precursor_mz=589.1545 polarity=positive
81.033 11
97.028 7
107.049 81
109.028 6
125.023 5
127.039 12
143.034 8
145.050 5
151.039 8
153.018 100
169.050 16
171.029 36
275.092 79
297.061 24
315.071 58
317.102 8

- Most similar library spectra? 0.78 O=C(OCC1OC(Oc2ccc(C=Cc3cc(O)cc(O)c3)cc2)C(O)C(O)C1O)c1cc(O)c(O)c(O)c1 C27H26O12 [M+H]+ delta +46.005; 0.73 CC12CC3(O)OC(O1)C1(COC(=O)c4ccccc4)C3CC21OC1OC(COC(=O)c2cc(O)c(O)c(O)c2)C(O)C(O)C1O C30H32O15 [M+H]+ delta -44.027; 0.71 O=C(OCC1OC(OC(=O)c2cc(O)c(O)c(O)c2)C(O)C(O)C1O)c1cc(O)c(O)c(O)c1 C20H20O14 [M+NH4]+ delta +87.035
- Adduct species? [M+H]+
- What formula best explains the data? C28H28O14
- Product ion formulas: 315.071 C13H15O9+; 297.061 C13H13O8+; 275.092 C15H15O5+; 171.029 C7H7O5+; 169.050 C8H9O4+; 153.018 C7H5O4+; 127.039 C6H7O3+; 107.049 C7H7O+
- Which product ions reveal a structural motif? 107.049 = hydroxybenzyl
- Class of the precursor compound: Flavonoids / Flavonoid glycosides
- In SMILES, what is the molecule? O=C(OCC1OC(Oc2cc(O)c(C(=O)CCc3ccc(O)cc3)c(O)c2)C(O)C(O)C1O)c1cc(O)c(O)c(O)c1
- Instrument: Orbitrap ID-X
- Which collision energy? merged NCE 15/20/60
